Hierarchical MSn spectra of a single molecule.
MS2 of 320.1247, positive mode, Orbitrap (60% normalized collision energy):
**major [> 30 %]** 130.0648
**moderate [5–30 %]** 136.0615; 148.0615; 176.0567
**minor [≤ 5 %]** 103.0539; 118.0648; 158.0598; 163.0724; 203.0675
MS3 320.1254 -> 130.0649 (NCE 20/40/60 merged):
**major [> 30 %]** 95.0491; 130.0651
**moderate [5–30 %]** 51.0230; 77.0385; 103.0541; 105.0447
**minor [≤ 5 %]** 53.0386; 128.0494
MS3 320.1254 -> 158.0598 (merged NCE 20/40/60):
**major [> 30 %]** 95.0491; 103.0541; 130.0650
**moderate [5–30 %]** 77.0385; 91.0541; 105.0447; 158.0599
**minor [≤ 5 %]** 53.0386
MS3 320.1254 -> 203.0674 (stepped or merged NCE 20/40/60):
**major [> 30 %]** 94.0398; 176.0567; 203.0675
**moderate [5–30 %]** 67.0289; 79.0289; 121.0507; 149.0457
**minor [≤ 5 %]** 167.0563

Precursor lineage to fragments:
C16H14N7O+ -(C7H6N6O)-> C9H8N+
C16H14N7O+ -(C6H6N6)-> C10H8NO+
C16H14N7O+ -(C8H7N)-> C8H7N6O+
Precursor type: [M+H]+. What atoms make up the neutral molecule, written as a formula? C16H13N7O. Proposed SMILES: n1cnc(-n2cncn2)cc1NC(=O)Cn1ccc2ccccc21.
